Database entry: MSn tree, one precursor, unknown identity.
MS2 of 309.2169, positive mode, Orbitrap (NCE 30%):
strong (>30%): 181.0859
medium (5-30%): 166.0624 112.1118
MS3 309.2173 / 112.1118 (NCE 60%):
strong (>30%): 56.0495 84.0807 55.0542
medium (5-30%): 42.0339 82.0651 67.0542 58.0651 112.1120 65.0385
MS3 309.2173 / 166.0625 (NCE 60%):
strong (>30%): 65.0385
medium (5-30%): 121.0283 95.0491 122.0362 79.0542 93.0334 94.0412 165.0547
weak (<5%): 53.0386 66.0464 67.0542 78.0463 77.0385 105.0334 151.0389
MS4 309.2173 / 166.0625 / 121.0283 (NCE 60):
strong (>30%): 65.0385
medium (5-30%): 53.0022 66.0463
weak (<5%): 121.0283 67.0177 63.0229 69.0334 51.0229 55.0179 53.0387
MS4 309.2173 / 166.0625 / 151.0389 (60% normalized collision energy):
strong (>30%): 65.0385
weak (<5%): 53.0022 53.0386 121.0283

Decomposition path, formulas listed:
C17H29N2O3+, minus C10H15NO3 gives C7H14N+
C17H29N2O3+, minus C8H19N2 gives C9H10O3+, minus C2H5O gives C7H5O2+
C17H29N2O3+, minus C8H19N2 gives C9H10O3+, minus CH3 gives C8H7O3+
1. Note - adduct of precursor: [M+H]+
2. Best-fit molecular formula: C17H28N2O3
3. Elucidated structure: c1(OC)c(CNCC2CCCN2CC)ccc(OC)c1OC
4. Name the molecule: 1-(1-ethylpyrrolidin-2-yl)-N-(2,3,4-trimethoxybenzyl)methanamine
